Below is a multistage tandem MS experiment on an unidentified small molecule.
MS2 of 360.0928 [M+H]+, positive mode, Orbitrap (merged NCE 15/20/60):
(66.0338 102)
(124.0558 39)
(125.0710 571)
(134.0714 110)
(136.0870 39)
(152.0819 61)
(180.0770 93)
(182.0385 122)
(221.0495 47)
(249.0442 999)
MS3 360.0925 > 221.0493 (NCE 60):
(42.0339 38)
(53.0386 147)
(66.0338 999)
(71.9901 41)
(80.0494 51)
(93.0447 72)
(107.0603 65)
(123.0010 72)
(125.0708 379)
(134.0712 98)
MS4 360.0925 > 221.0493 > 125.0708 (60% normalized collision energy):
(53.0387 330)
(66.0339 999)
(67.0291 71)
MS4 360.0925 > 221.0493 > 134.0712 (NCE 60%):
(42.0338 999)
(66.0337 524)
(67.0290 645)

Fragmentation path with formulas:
C16H15FN5O2S+ -(C7H6FNO)-> C9H9N4OS+
- Anyone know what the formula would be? C16H14FN5O2S
- Canonical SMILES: n1c(SCC(=O)Nc2ccc(F)cc2)[nH]c(=O)c2nc(C)c(C)nc12
